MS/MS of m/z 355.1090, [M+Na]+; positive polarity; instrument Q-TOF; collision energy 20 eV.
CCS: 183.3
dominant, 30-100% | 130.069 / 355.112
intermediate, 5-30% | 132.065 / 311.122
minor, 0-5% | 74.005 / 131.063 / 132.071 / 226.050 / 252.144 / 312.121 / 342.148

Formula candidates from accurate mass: C17H20N2O3S (+1.0 ppm), C25H16O (-1.0 ppm), C11H22F2N2O5S (-5.9 ppm), C8H25N6O2PS2 (-6.1 ppm), C13H20N2O8 (-6.6 ppm); 71 CHNOPSFCl formulas within 10 ppm. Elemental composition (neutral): C17H20N2O3S. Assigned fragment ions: 311.122 C16H20N2NaOS+; 130.069 C6H12NS+. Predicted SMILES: Cc1nc(C(=O)OCCN2CCSCC2)c(-c2ccccc2)o1.
